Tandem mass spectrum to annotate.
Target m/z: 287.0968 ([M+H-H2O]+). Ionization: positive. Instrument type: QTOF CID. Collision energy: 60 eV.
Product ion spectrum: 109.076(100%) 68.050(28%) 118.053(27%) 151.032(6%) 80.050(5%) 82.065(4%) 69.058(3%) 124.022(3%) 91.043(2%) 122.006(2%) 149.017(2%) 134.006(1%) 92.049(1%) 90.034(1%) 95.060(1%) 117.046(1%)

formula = C11H17FN4O3S
groups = amide, sulfonamide, pyrrolidine, pyrazole
smiles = Cc1nn(C)c(C)c1S(=O)(=O)N1CC(F)CC1C(N)=O
